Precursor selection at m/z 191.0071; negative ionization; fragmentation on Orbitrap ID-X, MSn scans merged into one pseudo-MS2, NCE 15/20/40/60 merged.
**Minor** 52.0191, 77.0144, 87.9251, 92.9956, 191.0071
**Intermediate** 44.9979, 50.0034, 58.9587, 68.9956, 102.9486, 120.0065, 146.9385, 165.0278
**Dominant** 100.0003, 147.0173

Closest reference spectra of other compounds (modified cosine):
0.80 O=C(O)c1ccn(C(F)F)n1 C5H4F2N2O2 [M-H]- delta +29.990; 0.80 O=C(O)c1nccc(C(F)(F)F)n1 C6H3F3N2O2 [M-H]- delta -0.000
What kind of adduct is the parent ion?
[M-H]-
Anyone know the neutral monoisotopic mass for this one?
192.0147
Possible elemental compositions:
C11H6ClF (+0.9 ppm), C6H3F3N2O2 (-1.5 ppm), C7H7F2O2P (-4.1 ppm), C9H2F2N2O (+4.5 ppm)
Predicted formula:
C6H3F3N2O2
Give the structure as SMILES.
O=C(O)c1cncc(C(F)(F)F)n1
Identity:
6-(TRIFLUOROMETHYL)PYRAZINE-2-CARBOXYLIC ACID
